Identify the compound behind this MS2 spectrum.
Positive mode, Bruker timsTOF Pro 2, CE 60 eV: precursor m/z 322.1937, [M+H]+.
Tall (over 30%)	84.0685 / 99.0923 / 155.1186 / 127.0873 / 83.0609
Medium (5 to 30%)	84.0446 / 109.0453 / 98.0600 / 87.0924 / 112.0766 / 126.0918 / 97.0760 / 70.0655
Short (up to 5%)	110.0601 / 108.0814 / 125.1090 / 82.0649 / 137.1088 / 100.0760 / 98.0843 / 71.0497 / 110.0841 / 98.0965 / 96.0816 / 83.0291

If [M+H]+ is correct, the neutral compound is 322.1937 - 1.0073 = 321.1864 Da.
formula_candidates=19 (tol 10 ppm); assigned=C17H24FN3O2; error=+3.6 ppm; rdbe=7
Going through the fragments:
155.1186 C8H15N2O+, loss of C9H10FNO
127.0873 C6H11N2O+, loss of C11H14FNO
109.0453 C7H6F+, loss of C10H19N3O2; fluorobenzyl
99.0923 C5H11N2+, loss of C12H14FNO2
84.0685 C4H8N2+, loss of C13H17FNO2
84.0446 C4H6NO+, loss of C13H19FN2O
83.0609 C4H7N2+, loss of C13H18FNO2
Each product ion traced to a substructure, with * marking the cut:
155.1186 *C1(N2CCNCC2)CCOC1
109.0453 *Cc1ccccc1F
84.0685 *N1CCNCC1
83.0609 *N1CCNCC1
Record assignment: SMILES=CN(Cc1ccccc1F)C(=O)C1(N2CCNCC2)CCOC1; formula=C17H24FN3O2
